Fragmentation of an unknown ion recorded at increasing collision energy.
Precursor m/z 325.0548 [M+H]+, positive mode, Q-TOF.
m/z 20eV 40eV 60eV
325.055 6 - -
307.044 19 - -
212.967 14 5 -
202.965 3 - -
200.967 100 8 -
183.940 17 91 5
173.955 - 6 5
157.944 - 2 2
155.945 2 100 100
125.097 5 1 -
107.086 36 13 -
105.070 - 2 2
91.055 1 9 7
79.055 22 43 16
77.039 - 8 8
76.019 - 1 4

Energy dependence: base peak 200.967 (C6H6BrN2O+) at low CE -> 155.945 (C5H3BrN+) at high CE.
Assign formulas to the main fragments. 307.044 C14H16BrN2O+; 212.967 C7H6BrN2O+; 200.967 C6H6BrN2O+; 183.940 C6H3BrNO+; 155.945 C5H3BrN+; 107.086 C8H11+; 79.055 C6H7+. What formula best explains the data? C14H17BrN2O2. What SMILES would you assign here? c1cnc(C(=O)N2CCC(O)C23CCCC3)c(Br)c1.
